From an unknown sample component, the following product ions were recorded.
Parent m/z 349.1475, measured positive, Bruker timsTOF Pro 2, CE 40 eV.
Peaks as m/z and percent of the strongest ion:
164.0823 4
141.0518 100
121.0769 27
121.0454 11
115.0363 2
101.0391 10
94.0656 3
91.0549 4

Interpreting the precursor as [M+H]+ gives M = 349.1475 - 1.0073, i.e. 348.1402 Da.
Only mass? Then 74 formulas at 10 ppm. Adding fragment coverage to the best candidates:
C10H18F2N10S -0.7 ppm, 100%
C17H18F2N4O2 +1.3 ppm, 100%
C12H16N10O3 -1.3 ppm, 100%
Tie-break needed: C17H18F2N4O2 = C12H16N10O3 on fragment coverage. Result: C17H18F2N4O2 (+1.3 ppm, RDBE 10).
Fragment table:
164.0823 C8H10N3O+, loss of C9H9F2NO
141.0518 C8H7F2+, loss of C9H12N4O2
101.0391 C8H5+, loss of C9H14F2N4O2
94.0656 C6H8N+, loss of C11H11F2N3O2
Rough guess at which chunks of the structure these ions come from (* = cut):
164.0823 *C(=O)NC1CCc2[nH]ncc2C1
141.0518 *C(C)c1ccc(F)c(F)c1
Result: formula C17H18F2N4O2, SMILES CC(NC(=O)C(=O)NC1CCc2[nH]ncc2C1)c1ccc(F)c(F)c1
